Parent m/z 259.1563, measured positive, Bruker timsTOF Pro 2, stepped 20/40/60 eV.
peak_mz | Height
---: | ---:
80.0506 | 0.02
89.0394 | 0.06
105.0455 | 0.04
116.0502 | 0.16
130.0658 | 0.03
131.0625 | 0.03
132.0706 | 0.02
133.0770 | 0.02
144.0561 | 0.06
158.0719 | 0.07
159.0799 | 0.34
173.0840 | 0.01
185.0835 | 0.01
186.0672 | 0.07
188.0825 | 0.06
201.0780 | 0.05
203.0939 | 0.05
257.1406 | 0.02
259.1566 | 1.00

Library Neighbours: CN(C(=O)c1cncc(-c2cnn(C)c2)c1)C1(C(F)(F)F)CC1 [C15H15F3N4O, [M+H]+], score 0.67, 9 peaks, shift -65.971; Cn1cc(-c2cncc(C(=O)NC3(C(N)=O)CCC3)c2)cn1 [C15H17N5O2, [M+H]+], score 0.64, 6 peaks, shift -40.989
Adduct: [M+H]+
Candidate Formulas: C14H18N4O (+3.7 ppm), C14H26S2 (+5.5 ppm), C13H22O5 (+8.9 ppm); 11 CHNOPSFCl formulas within 10 ppm
Formula: C14H18N4O
Precursor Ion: C14H19N4O+
Fragments: 188.0825 C10H10N3O+; 186.0672 C10H8N3O+; 158.0719 C9H8N3+
Rdbe: 8
Smiles: CC(C)CNC(=O)c1cn(C)nc1-c1ccncc1
Name: 1-methyl-N-(2-methylpropyl)-3-(pyridin-4-yl)-1H-pyrazole-4-carboxamide
